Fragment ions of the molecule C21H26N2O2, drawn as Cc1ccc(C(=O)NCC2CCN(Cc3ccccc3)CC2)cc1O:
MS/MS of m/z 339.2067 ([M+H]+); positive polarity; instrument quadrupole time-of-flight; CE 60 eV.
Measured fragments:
91.0549 (rel. int. 1000)
135.0455 (rel. int. 193)
107.0497 (rel. int. 151)
77.0393 (rel. int. 145)
79.0550 (rel. int. 95)
65.0393 (rel. int. 24)
